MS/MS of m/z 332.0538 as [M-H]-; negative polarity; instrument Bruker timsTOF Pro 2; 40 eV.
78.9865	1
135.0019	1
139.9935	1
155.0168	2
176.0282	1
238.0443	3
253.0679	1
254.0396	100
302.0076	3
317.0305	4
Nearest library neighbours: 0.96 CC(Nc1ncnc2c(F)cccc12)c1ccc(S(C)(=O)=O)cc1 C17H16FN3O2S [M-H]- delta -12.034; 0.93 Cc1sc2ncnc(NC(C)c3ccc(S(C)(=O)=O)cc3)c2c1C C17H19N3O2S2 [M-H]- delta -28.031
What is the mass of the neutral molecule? 333.0606
So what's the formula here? C15H15N3O2S2
Note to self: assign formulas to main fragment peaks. 317.0305 C14H11N3O2S2-
Which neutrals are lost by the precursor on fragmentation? CH3 (a methyl radical) to 317.0305
Rings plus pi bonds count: 10
Can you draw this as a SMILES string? CC(Nc1ncnc2ccsc12)c1ccc(S(C)(=O)=O)cc1
